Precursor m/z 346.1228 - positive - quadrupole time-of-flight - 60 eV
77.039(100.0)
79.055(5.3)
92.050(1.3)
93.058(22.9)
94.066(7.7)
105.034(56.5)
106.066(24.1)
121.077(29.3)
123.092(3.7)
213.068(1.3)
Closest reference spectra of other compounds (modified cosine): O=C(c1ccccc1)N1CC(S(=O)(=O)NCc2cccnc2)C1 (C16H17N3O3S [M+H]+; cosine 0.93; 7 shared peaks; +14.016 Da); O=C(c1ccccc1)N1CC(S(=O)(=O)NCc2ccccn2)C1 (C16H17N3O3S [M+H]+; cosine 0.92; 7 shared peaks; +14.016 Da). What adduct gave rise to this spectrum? [M+H]+. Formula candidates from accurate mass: C17H19N3O3S (+2.4 ppm), C22H16FNO2 (-2.8 ppm), C9H17F6N3O4 (+9.3 ppm); 72 CHNOPSFCl formulas within 10 ppm. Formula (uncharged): C17H19N3O3S. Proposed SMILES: Cc1ccc(CNS(=O)(=O)C2CN(C(=O)c3ccccc3)C2)cn1.
